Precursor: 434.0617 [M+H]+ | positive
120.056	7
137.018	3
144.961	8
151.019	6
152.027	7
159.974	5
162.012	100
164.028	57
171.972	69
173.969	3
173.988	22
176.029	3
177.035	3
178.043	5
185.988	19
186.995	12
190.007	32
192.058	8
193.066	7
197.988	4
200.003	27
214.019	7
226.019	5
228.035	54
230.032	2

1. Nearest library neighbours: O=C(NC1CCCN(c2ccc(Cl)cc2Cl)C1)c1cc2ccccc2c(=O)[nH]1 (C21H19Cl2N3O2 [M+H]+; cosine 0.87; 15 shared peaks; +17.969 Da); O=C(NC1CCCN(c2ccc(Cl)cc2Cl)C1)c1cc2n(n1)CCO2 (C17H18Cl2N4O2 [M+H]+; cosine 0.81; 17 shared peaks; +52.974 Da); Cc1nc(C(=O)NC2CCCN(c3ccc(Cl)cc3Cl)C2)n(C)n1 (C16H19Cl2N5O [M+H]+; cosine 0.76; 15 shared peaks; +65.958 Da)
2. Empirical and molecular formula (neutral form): C19H17Cl2N5OS
3. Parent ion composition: C19H18Cl2N5OS+
4. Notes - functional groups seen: amide, aniline nitrogen, benzene ring, piperidine, thiazole, pyrimidine, aryl chloride
5. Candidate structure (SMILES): O=C(NC1CCCN(c2ccc(Cl)cc2Cl)C1)c1cnc(-c2ncccn2)s1
6. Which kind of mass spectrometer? Bruker timsTOF Pro 2
7. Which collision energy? 60 eV
8. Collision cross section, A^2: 203.9
